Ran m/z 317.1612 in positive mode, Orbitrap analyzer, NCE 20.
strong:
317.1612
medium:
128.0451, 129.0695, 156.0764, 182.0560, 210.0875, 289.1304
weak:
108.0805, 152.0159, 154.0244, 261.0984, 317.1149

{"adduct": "[M+H]+", "candidate_formulas": "C9H20N10OS (-1.0 ppm), C16H20N4O3 (+1.2 ppm), C10H26Cl2N6O (-1.9 ppm), C14H25N2O4P (-4.0 ppm), C10H21N8O2P (+4.5 ppm); 18 CHNOPSFCl formulas within 5 ppm", "formula": "C16H20N4O3", "fragments": "289.1304 C14H17N4O3+; 210.0875 C9H12N3O3+; 182.0560 C7H8N3O3+; 156.0764 C6H10N3O2+", "smiles": "CCOc1ncc(NC(=O)Nc2ccccc2C)c(OCC)n1"}
